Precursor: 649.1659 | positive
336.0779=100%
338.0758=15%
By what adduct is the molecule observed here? [2M+Na]+
Anyone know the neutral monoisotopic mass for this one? 313.0881
What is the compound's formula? C15H17ClFNO3
Instrument: Bruker timsTOF Pro 2
Which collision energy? 40 eV
Collision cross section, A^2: 240.0
